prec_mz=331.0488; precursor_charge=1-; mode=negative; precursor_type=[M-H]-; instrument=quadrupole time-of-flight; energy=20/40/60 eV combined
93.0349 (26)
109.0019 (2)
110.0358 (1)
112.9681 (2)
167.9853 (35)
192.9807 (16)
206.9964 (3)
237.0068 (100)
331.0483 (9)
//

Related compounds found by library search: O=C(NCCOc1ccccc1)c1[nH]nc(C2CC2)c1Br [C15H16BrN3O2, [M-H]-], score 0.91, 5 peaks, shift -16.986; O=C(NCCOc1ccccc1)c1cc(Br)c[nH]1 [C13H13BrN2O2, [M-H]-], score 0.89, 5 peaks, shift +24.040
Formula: C12H11F3N4O2S
Which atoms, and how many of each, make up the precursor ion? C12H10F3N4O2S-
Fragmentation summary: 237.0068 C6H4F3N4OS-, 206.9964 C5H2F3N4S-, 192.9807 C4F3N4S-, 167.9853 C3HF3N3S-, 93.0349 C6H5O-
What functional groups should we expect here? urea, benzene ring, trifluoromethyl
Canonical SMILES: FC(F)(F)c1nnc(NC(=O)NCCOc2ccccc2)s1
What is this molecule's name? 1-(2-phenoxyethyl)-3-[5-(trifluoromethyl)-1,3,4-thiadiazol-2-yl]urea
